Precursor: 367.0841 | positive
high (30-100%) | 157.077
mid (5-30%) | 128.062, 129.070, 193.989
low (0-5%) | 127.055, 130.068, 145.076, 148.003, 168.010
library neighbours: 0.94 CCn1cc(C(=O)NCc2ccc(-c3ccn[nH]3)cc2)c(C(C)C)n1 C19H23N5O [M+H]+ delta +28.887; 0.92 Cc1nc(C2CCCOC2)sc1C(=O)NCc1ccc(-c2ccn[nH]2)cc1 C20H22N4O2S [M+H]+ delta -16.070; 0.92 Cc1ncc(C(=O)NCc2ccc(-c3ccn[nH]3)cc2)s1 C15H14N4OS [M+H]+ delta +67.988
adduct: [M+H]+
formula: C16H13F3N4OS
precursor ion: C16H14F3N4OS+
smiles: Cc1nc(C(F)(F)F)sc1C(=O)NCc1ccc(-c2ccn[nH]2)cc1
instrument: Bruker timsTOF Pro 2
collision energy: 40 eV
ccs: 197.4
